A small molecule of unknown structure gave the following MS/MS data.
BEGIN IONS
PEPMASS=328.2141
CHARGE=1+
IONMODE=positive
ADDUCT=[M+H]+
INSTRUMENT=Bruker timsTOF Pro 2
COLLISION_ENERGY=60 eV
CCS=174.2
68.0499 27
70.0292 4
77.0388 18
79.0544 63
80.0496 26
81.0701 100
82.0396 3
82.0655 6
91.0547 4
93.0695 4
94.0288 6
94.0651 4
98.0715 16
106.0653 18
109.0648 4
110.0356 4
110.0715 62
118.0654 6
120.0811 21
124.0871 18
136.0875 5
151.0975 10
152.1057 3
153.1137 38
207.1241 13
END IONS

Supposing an [M+H]+ ion, M works out to 328.2141 - 1.0073 = 327.2068 Da.
10 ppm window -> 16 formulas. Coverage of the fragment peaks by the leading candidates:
C15H26FN5O2 -0.7 ppm, 100%
C18H25N5O +2.8 ppm, 100%
C15H29N5OS -7.5 ppm, 100%
Coverage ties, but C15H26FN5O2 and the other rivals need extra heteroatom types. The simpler C18H25N5O is right (+2.8 ppm; RDBE 9).
Interpretation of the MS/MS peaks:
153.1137 C7H13N4+, loss of C11H13NO
120.0811 C8H10N+, loss of C10H16N4O
110.0715 C5H8N3+, loss of C13H18N2O
81.0701 C6H9+, loss of C12H17N5O
80.0496 C5H6N+, loss of C13H20N4O
79.0544 C6H7+, loss of C12H19N5O
68.0499 C4H6N+, loss of C14H20N4O
Substructure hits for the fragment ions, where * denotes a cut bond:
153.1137 *N1CCn2c(CC)nnc2C1
81.0701 *C1CCC(*)CC1
80.0496 *C(*)n1cccc1
79.0544 *C1CCC(*)CC1
Output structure CCc1nnc2n1CCN(C(=O)C1CCC(n3cccc3)CC1)C2, formula C18H25N5O.
